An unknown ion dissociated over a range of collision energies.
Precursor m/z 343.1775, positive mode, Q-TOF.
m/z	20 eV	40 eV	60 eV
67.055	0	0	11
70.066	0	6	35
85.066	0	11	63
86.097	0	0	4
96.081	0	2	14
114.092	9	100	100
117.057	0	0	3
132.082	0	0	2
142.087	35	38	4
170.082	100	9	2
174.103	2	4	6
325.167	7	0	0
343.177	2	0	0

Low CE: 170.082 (C8H12NO3+) most intense. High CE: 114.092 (C6H12NO+) most intense.
1. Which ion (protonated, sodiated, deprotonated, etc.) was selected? [M+H]+
2. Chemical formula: C18H22N4O3
3. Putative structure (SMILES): Cc1ccccc1-c1cc(NC(=O)CN2CCCCC(O)C2=O)[nH]n1
